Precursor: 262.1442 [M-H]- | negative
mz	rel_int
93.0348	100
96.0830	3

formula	C15H21NO3
precursor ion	C15H20NO3-
smiles	CC1CCCCN1CCOc1ccccc1C(=O)O
instrument	Bruker timsTOF Pro 2
collision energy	60 eV
ccs	166.0
